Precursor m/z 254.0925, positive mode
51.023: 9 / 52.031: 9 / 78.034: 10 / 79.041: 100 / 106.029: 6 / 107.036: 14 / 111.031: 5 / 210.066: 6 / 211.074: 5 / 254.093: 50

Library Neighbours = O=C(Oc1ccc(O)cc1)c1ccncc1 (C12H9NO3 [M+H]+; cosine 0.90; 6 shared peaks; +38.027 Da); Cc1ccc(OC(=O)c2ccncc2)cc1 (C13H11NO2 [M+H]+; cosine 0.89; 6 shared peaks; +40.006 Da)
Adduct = [M+H]+
Neutral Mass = 253.0851
Candidate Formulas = C14H11N3O2 (+0.4 ppm), C6H13ClFN7O (-0.8 ppm), C7H11N9S (-2.3 ppm), C9H12ClN7 (+3.8 ppm); 8 CHNOPSFCl formulas within 5 ppm
Formula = C14H11N3O2
Groups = methoxy; benzene ring; pyridine
Smiles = COc1ccccc1-c1noc(-c2ccncc2)n1
Instrument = Orbitrap ID-X, MSn scans merged into one pseudo-MS2
Collision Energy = NCE 20/30/40/60 merged
